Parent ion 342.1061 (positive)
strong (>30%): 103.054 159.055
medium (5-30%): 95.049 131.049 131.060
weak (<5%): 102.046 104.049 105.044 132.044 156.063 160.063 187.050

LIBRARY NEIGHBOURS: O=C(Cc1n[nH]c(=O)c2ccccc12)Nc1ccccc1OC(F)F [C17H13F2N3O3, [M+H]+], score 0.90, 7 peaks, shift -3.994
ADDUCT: [M+H]+
FORMULA: C15H14F3N3O3
SMILES: O=C(Cc1n[nH]c(=O)c2ccccc12)N1CCOC(C(F)(F)F)C1
INSTRUMENT: Orbitrap ID-X
COLLISION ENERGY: NCE 60
